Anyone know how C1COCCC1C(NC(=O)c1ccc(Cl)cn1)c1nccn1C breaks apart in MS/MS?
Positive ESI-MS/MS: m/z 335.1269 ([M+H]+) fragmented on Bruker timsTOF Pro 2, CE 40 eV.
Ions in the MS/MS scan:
83.0611 = 2%, 95.0610 = 10%, 96.0687 = 10%, 133.0766 = 5%, 134.0842 = 5%,
139.9904 = 2%, 146.0846 = 3%, 147.0924 = 11%, 148.0998 = 4%, 149.1080 = 100%,
151.1235 = 6%, 159.0923 = 3%, 161.1081 = 24%, 179.1187 = 31%
Ion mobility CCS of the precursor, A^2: 179.9
